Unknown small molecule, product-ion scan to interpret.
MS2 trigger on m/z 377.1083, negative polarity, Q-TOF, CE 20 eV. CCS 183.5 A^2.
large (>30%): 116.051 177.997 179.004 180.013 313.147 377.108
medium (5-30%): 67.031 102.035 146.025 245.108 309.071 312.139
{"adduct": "[M-H]-", "neutral_mass": "378.1150", "precursor_ion": "C20H17N4O2S-", "fragments": "309.071 C17H13N2O2S-, 180.013 C8H6NO2S-, 177.997 C8H4NO2S-, 116.051 C8H6N-, 102.035 C7H4N-, 67.031 C3H3N2-", "formula": "C20H18N4O2S", "rdbe": "14", "groups": "aniline nitrogen, nitrile, sulfonamide, benzene ring, imidazole", "smiles": "N#Cc1cccc(CS(=O)(=O)N2CC(n3ccnc3)Cc3ccccc32)c1", "name": "3-({[3-(1H-imidazol-1-yl)-1,2,3,4-tetrahydroquinolin-1-yl]sulfonyl}methyl)benzonitrile"}
